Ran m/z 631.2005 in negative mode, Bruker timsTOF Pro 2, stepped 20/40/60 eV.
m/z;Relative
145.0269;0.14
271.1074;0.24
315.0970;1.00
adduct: [2M-H]-
formula: C14H15F3N2O3
fragments: 145.0269 C7H4F3-
groups: carboxylic acid, amide, tertiary amine, benzene ring, piperazine, trifluoromethyl
smiles: O=C(O)CN1CCN(C(=O)c2cccc(C(F)(F)F)c2)CC1
